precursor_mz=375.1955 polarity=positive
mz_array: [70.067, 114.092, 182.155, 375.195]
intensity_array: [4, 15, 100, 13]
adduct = [M+H]+
candidate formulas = C20H27ClN4O (+2.4 ppm), C15H27ClF4N4 (+5.8 ppm), C21H30N2S2 (+8.5 ppm), C20H24F2N4O (-9.6 ppm); 72 CHNOPSFCl formulas within 10 ppm
formula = C20H27ClN4O
fragments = 182.155 C11H20NO+, 114.092 C6H12NO+, 70.067 C4H8N+
rdbe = 9
smiles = Cn1c(CN(CC2CCCO2)C2CCCC2)nnc1-c1ccc(Cl)cc1
instrument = Bruker timsTOF Pro 2
collision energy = stepped 20/40/60 eV
ccs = 197.1
